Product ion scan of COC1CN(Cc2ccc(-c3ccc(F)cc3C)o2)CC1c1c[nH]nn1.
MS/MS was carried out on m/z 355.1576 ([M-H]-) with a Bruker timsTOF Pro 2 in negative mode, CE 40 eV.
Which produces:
135.0670|1.00  167.0934|0.37  202.0670|0.33  355.1577|0.32  108.0567|0.26  323.1318|0.25  133.0515|0.18  107.0493|0.15  124.0505|0.14  106.0413|0.11  109.0462|0.11  109.0280|0.10
Collision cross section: 192.8
